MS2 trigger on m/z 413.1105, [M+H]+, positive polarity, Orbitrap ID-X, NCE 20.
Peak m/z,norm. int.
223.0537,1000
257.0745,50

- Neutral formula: C20H20N4O2S2
- Major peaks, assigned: 257.0745 C14H13N2OS+, 223.0537 C10H11N2O2S+
- Key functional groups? amide, thioether, benzene ring, thiazole, pyrimidine
- What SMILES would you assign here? Cc1nc(-c2ccccc2NC(=O)CC2CSc3nc(C)c(C)c(=O)n32)cs1
